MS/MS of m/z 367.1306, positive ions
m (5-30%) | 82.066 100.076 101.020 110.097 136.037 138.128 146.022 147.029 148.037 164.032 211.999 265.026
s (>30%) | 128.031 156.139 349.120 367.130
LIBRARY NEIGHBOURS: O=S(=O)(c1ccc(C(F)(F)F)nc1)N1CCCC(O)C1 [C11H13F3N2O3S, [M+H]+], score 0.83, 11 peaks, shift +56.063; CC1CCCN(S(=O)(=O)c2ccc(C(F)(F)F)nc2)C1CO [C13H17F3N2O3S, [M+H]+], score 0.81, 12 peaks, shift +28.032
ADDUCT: [M+H]+
FORMULA: C15H21F3N2O3S
FRAGMENTS: 349.120 C15H20F3N2O2S+; 156.139 C9H18NO+; 128.031 C6H4F2N+
NEUTRAL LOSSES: H2O (water) to 349.120
SMILES: CC(C)(C)C1CCN(S(=O)(=O)c2ccc(C(F)(F)F)nc2)CC1O
INSTRUMENT: Bruker timsTOF Pro 2
COLLISION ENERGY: stepped 20/40/60 eV
CCS: 179.6
